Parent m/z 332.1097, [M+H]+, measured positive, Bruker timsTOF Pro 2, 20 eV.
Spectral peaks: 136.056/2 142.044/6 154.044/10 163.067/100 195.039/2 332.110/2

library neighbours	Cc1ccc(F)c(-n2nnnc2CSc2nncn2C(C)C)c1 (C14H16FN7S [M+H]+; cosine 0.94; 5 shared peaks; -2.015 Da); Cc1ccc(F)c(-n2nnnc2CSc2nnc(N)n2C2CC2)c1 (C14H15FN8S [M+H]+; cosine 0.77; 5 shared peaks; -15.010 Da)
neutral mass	331.1015
formula	C14H14FN7S
fragments	154.044 C6H8N3S+; 142.044 C5H8N3S+
smiles	Cc1ccc(F)c(-n2nnnc2CSc2nncn2C2CC2)c1
